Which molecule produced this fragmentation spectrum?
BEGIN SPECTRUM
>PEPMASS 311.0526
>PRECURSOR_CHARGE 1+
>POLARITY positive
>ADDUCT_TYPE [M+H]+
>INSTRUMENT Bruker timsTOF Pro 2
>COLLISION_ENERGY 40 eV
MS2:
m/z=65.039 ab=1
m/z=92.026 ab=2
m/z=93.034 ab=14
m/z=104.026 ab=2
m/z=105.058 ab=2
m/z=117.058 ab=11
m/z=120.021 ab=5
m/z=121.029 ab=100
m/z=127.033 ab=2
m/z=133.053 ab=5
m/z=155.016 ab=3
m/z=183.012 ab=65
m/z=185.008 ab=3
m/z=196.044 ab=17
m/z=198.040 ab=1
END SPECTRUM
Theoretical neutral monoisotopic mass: 310.0446. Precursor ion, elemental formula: C13H15N2O3S2+. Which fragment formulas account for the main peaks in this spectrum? 196.044 C9H10NO2S+; 183.012 C8H7O3S+; 155.016 C7H7O2S+; 133.053 C8H7NO+; 117.058 C8H7N+. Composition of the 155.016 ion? C7H7O2S+. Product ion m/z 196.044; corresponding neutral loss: C4H5NOS. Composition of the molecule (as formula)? C13H14N2O3S2. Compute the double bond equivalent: 8. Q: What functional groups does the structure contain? amide; benzene ring; thiazole. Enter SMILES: Cc1csc(N(C)C(=O)c2ccc(S(C)(=O)=O)cc2)n1. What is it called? 4-methanesulfonyl-N-methyl-N-(4-methyl-1,3-thiazol-2-yl)benzamide.
